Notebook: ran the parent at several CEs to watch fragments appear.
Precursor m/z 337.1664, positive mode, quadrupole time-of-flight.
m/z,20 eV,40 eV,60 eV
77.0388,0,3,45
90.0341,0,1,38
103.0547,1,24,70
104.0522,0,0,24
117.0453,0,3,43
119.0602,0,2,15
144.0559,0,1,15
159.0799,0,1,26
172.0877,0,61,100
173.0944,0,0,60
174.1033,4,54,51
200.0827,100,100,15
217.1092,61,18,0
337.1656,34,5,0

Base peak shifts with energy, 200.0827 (C11H10N3O+) first, then 172.0877 (C10H10N3+) at the top of the ramp.
1. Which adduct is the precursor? [M+H]+
2. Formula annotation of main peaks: 217.1092 C11H13N4O+; 200.0827 C11H10N3O+; 174.1033 C10H12N3+; 172.0877 C10H10N3+; 144.0559 C8H6N3+; 103.0547 C8H7+; 90.0341 C6H4N+; 77.0388 C6H5+
3. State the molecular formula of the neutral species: C19H20N4O2
4. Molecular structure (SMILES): CCc1nc(-c2ccc(C(=O)NC(CO)c3ccccc3)cc2)n[nH]1
